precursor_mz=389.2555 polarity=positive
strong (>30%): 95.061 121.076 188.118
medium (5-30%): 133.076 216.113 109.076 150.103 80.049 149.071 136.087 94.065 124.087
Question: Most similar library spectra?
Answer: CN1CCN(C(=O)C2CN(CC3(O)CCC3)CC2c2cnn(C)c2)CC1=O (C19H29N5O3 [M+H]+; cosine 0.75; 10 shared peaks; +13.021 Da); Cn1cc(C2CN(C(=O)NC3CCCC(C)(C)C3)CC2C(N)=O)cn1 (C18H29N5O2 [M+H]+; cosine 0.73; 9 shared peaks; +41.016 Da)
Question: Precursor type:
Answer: [M+H]+
Question: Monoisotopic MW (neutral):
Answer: 388.2474
Question: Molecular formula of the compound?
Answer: C21H32N4O3
Question: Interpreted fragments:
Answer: 216.113 C12H14N3O+; 188.118 C11H14N3+; 133.076 C8H9N2+; 121.076 C7H9N2+; 95.061 C5H7N2+
Question: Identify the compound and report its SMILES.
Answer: Cn1cc(C2CN(CC3(O)CCC3)CC2C(=O)N2CCOCC23CCC3)cn1
Question: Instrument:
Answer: Bruker timsTOF Pro 2
Question: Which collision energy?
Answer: 60 eV
Question: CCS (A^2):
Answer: 199.5
